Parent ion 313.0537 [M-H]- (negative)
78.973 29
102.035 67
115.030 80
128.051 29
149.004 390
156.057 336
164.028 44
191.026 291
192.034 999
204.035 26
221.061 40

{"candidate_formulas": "C12H15ClN4O2S (+1.8 ppm), C14H12F2O6 (+2.5 ppm), C7H16Cl2N8S (+4.5 ppm), C10H6N10O3 (-4.6 ppm), C11H19ClO6S (+6.0 ppm); 75 CHNOPSFCl formulas within 10 ppm", "formula": "C12H15ClN4O2S", "fragments": "221.061 C10H10ClN4-, 192.034 C9H7ClN3-, 156.057 C9H6N3-", "smiles": "CCS(=O)(=O)NCCc1nc(-c2ccc(Cl)cc2)n[nH]1", "name": "N-{2-[3-(4-chlorophenyl)-1H-1,2,4-triazol-5-yl]ethyl}ethane-1-sulfonamide", "instrument": "Bruker timsTOF Pro 2", "collision_energy": "60 eV", "ccs": "169.8"}
